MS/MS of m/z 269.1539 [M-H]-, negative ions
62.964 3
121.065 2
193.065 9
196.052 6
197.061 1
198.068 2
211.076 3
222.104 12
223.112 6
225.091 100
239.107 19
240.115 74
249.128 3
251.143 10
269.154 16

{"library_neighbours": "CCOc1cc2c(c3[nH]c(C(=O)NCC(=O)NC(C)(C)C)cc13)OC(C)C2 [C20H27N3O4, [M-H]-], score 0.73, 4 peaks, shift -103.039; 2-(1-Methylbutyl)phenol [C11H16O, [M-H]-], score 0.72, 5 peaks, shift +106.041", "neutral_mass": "270.1620", "formula": "C18H22O2", "fragments": "240.115 C16H16O2-; 239.107 C16H15O2-; 225.091 C15H13O2-", "class": "Benzene and substituted derivatives", "name": "Tetrahydromagnolol", "smiles": "CCCc1ccc(O)c(-c2cc(CCC)ccc2O)c1", "instrument": "Orbitrap ID-X", "collision_energy": "NCE 60%"}
